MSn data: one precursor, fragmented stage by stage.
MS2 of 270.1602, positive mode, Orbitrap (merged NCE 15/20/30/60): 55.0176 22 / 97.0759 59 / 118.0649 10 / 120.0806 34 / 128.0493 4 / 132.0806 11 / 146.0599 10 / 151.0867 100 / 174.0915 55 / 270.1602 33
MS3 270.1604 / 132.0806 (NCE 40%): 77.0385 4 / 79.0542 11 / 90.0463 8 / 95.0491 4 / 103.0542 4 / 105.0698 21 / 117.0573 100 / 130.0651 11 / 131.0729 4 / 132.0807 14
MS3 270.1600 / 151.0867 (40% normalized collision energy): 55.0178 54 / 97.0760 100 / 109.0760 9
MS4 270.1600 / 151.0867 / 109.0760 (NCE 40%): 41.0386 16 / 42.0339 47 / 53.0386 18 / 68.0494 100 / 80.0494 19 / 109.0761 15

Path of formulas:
C16H20N3O+, minus C7H10N2O gives C9H10N+
C16H20N3O+, minus C8H9N gives C8H11N2O+, minus C2H2O gives C6H9N2+
adduct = [M+H]+
formula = C16H19N3O
smiles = C(Cn1nc(C)cc1C)C(=O)N1CCc2ccccc21
